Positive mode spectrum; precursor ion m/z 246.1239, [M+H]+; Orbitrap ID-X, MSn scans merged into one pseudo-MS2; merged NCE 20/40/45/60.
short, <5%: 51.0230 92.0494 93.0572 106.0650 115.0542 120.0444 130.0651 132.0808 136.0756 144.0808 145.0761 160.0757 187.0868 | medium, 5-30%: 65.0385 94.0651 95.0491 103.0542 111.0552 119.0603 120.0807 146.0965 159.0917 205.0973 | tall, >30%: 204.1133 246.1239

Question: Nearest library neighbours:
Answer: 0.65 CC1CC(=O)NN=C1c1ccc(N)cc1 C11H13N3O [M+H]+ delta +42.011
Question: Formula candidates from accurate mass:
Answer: C5H17ClFN7O (-0.4 ppm), C13H15N3O2 (+0.8 ppm), C8H18F3N3S (-3.0 ppm), C10H19ClF3N (+3.3 ppm), C10H16FN3O3 (-3.9 ppm); 6 CHNOPSFCl formulas within 5 ppm
Question: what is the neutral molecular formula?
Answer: C13H15N3O2
Question: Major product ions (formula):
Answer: 204.1133 C11H14N3O+, 159.0917 C10H11N2+, 111.0552 C5H7N2O+
Question: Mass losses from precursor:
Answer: C2H2O (ketene) to 204.1133
Question: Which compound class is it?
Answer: Benzenoids > Benzene and substituted derivatives > Anilides
Question: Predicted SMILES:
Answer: CC(=O)Nc1ccc(C2=NNC(=O)CC2C)cc1
